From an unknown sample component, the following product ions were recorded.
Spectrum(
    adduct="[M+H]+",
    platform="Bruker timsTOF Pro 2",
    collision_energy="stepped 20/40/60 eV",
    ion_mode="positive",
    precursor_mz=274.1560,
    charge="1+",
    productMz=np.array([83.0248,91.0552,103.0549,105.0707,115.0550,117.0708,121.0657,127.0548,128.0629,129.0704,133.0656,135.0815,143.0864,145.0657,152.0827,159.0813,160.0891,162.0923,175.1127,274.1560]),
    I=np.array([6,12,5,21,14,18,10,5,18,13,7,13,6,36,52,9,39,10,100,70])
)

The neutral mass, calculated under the [M+H]+ assumption, is 274.1560 - 1.0073 = 273.1487 Da.
My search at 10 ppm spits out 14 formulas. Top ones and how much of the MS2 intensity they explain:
C12H20FN3O3 -0.5 ppm, 43%
C15H19N3O2 +3.6 ppm, 100%
C12H23ClF3N +5.9 ppm, 33%
C10H20ClN7 +6.8 ppm, 78%
C8H16FN9O +9.3 ppm, 100%
Tie-break: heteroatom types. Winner C15H19N3O2 (+3.6 ppm, RDBE 8); runner-up C8H16FN9O needs more element kinds.
Here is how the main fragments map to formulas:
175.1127 C12H15O+, loss of C3H5N3O
152.0827 C7H10N3O+, loss of C8H10O
145.0657 C10H9O+, loss of C5H11N3O
135.0815 C9H11O+, loss of C6H9N3O
129.0704 C10H9+, loss of C5H11N3O2
128.0629 C10H8+, loss of C5H12N3O2
117.0708 C9H9+, loss of C6H11N3O2
115.0550 C9H7+, loss of C6H13N3O2
105.0707 C8H9+, loss of C7H11N3O2
Annotated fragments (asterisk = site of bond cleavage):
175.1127 *CCCC(*)c1ccc(OC)c(C)c1
152.0827 *C1CCCN1c1nnc(C)o1
145.0657 *CC(*)c1ccc(OC)c(C)c1
135.0815 *C(*)c1ccc(OC)c(C)c1
Solution: 2-[2-(4-methoxy-3-methylphenyl)pyrrolidin-1-yl]-5-methyl-1,3,4-oxadiazole (C15H19N3O2), SMILES COc1ccc(C2CCCN2c2nnc(C)o2)cc1C.
FYI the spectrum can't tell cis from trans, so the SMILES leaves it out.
